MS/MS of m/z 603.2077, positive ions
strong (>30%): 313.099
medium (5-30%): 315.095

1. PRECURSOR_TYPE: [2M+Na]+
2. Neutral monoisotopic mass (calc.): 290.1089
3. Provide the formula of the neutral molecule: C15H18N2O2S
4. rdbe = 8
5. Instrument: Bruker timsTOF Pro 2
6. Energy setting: stepped 20/40/60 eV
7. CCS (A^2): 238.6
